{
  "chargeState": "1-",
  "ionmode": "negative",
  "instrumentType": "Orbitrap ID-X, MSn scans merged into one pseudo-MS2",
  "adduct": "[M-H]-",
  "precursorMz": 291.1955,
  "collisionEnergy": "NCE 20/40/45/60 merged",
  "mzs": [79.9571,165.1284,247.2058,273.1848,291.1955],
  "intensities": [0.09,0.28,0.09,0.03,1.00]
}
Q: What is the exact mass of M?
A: 292.2038
Q: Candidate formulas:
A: C13H29ClN4O (-0.7 ppm), C11H25FN6O2 (+1.6 ppm), C18H28O3 (-3.7 ppm), C16H27F3O (+4.7 ppm); 6 CHNOPSFCl formulas within 5 ppm
Q: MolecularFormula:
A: C18H28O3
Q: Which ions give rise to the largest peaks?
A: 247.2058 C17H27O-; 165.1284 C11H17O-
Q: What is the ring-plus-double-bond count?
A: 5
